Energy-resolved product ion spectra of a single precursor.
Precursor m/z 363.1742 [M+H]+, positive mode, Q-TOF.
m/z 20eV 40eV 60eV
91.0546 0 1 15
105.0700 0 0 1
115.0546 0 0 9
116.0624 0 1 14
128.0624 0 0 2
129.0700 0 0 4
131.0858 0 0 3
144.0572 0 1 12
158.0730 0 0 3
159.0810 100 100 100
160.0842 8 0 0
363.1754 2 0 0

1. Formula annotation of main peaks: 159.0810 C11H11O+; 144.0572 C10H8O+; 116.0624 C9H8+
2. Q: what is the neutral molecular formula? C19H26N2O3S
3. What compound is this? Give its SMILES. c12cc(CN3CCCN(S(=O)(=O)C4CC4)CC3)oc1cc(C)c(C)c2
